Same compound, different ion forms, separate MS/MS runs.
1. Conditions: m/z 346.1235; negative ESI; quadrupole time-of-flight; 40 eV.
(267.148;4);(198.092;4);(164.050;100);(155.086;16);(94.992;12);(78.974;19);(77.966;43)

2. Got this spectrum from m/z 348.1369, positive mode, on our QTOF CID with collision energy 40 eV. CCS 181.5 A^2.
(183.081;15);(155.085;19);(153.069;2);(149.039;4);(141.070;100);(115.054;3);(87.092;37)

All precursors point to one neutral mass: 347.1308 from 346.1235 as [M-H]-; 347.1296 from 348.1369 as [M+H]+.
1. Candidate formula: C17H21N3O3S
2. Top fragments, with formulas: from the [M+H]+ precursor, 183.081 C13H11O+, 141.070 C11H9+, 87.092 C4H11N2+
3. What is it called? 4-[3-(naphthalen-2-yl)propanoyl]piperazine-1-sulfonamide
4. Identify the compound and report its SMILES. NS(=O)(=O)N1CCN(C(=O)CCc2ccc3ccccc3c2)CC1
